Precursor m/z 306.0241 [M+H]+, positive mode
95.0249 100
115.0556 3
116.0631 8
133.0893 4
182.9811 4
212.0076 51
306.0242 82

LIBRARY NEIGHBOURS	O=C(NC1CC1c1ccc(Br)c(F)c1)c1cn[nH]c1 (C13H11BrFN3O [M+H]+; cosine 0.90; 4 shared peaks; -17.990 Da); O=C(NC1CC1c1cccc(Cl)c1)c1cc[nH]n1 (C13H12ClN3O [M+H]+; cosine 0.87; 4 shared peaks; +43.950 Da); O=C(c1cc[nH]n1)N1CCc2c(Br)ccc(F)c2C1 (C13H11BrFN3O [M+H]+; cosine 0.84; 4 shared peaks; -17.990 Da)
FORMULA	C13H12BrN3O
FRAGMENTS	212.0076 C9H11BrN+; 182.9811 C8H8Br+; 133.0893 C9H11N+; 116.0631 C9H8+; 95.0249 C4H3N2O+
GROUPS	amide; benzene ring; pyrazole; aryl bromide
SMILES	c1cc(C(=O)N2CCc3cc(Br)ccc3C2)n[nH]1
INSTRUMENT	Bruker timsTOF Pro 2
COLLISION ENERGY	20/40/60 eV combined
CCS	160.8
